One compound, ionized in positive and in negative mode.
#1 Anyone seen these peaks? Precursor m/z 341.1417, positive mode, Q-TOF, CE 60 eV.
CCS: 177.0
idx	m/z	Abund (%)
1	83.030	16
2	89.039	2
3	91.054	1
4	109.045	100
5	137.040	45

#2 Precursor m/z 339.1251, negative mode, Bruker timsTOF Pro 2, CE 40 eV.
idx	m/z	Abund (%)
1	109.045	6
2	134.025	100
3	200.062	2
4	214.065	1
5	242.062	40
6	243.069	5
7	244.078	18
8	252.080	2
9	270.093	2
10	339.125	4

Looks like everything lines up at 340.1344 from 341.1417 as [M+H]+, 340.1324 from 339.1251 as [M-H]- neutral.
{"formula": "C18H17FN4O2", "fragments": "from the [M+H]+ precursor, 137.040 C8H6FO+; 109.045 C7H6F+", "smiles": "Cc1ccc(C(=O)Nc2cccc(OCCn3cncn3)c2)cc1F"}
